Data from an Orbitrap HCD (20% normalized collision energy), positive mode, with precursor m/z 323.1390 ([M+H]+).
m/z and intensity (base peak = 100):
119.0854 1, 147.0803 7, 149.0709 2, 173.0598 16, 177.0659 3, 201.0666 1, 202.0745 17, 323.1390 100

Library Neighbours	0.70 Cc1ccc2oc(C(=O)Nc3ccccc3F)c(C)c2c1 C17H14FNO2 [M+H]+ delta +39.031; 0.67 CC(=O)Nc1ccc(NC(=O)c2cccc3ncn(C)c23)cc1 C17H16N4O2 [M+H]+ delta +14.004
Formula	C19H18N2O3
Fragments	173.0598 C11H9O2+, 147.0803 C10H11O+
Rdbe	12
Smiles	CC(=O)Nc1ccc(NC(=O)c2oc3ccc(C)cc3c2C)cc1
